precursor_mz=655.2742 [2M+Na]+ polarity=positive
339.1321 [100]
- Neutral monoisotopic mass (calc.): 316.1423
- So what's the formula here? C17H20N2O4
- Instrument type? Bruker timsTOF Pro 2
- CE: 20 eV
- CCS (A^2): 228.3
